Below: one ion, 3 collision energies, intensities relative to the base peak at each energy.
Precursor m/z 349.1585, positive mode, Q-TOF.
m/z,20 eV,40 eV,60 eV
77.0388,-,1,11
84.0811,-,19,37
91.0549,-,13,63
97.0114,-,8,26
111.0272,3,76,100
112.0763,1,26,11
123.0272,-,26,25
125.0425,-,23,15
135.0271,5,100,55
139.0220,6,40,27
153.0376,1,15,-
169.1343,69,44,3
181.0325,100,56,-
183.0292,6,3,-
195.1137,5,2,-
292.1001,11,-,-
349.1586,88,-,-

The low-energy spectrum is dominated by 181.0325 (C9H9O2S+), the high-energy spectrum by 111.0272 (C6H7S+).
ADDUCT	[M+H]+
FRAGMENTS	292.1001 C15H18NO3S+; 181.0325 C9H9O2S+; 169.1343 C9H17N2O+; 153.0376 C8H9OS+; 139.0220 C7H7OS+; 135.0271 C8H7S+; 125.0425 C7H9S+; 123.0272 C7H7S+
FORMULA	C18H24N2O3S
SMILES	O=C(NC1CC1)C1CCCN(C(=O)CC2OCCc3ccsc32)C1
NAME	N-cyclopropyl-1-(2-{4H,5H,7H-thieno[2,3-c]pyran-7-yl}acetyl)piperidine-3-carboxamide
